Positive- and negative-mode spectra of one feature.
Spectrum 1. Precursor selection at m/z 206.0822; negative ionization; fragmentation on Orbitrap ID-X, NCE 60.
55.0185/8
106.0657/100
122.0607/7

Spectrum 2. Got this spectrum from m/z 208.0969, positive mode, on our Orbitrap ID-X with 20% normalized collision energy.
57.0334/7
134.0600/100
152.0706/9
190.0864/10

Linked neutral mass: 207.0895 from 206.0822 as [M-H]-, 207.0896 from 208.0969 as [M+H]+
formula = C11H13NO3
fragments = from the [M+H]+ precursor, 190.0864 C11H12NO2+, 152.0706 C8H10NO2+, 134.0600 C8H8NO+, 57.0334 C3H5O+
smiles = CCC(=O)Nc1ccc(C)cc1C(=O)O
